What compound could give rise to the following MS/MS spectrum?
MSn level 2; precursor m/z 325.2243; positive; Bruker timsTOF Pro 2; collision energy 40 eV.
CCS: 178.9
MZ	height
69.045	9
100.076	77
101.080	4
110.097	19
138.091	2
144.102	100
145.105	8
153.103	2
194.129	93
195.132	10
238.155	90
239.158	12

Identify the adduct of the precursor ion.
[M+H]+
Neutral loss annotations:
C4H9NO (morpholine) to 238.155
Anyone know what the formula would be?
C16H28N4O3
Proposed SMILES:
Cc1noc(C2(C)CCN(CC(O)CN3CCOCC3)CC2)n1
